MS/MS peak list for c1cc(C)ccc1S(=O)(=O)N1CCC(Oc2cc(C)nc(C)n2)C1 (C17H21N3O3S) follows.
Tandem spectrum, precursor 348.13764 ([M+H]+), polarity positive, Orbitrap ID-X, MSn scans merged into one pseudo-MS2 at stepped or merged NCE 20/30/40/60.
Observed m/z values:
LESS ABUNDANT (5–30 %)	109.06461
ABUNDANT (> 30 %)	91.05407	125.07074	65.03848	155.01595	42.03386	119.06020	84.04422
